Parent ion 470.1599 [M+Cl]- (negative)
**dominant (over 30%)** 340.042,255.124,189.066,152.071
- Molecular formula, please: C23H25N5O4
- Identify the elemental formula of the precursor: C23H25ClN5O4-
- Fragment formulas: 255.124 C14H15N4O-
- Rings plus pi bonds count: 14
- SMILES: COc1cc(NC(=O)Nc2cccc(-c3ccc(N4CCOCC4)nn3)c2)cc(OC)c1
- Exam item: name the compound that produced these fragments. 3-(3,5-DIMETHOXYPHENYL)-1-{3-[6-(MORPHOLIN-4-YL)PYRIDAZIN-3-YL]PHENYL}UREA
- Instrument: Orbitrap ID-X
- CE: 30% (normalized)
